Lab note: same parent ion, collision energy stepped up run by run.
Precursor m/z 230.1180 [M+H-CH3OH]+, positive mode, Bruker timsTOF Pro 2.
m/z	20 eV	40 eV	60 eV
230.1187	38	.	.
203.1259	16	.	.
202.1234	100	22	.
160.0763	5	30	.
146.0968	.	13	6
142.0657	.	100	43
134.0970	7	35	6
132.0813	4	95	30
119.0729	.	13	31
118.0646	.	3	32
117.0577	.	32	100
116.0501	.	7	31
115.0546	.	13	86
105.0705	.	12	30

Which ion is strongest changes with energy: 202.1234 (C13H16NO+) at the low end, 117.0577 (C8H7N+) at the high end.
Note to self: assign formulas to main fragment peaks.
202.1234 C13H16NO+; 160.0763 C10H10NO+; 146.0968 C10H12N+; 142.0657 C10H8N+; 134.0970 C9H12N+; 132.0813 C9H10N+; 119.0729 C8H9N+; 117.0577 C8H7N+
Determine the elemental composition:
C15H19NO3
Output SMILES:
COC(=O)CCCC(=O)N1CCc2cc(C)ccc21
State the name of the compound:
methyl 5-(5-methyl-2,3-dihydro-1H-indol-1-yl)-5-oxopentanoate
